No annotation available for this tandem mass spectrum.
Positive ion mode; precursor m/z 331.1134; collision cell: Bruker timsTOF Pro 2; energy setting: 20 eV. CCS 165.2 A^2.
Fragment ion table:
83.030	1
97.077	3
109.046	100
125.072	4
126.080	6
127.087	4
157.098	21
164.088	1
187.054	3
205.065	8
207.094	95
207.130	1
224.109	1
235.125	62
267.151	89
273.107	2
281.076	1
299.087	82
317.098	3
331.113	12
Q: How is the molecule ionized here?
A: [M+H]+
Q: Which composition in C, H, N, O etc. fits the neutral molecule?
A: C14H19FN2O4S
Q: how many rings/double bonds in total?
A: 6
Q: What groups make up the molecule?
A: methoxy, sulfonamide, carbamate, benzene ring, aryl fluoride
Q: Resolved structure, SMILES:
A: COC(=O)N1CCCN(S(=O)(=O)Cc2cccc(F)c2)CC1
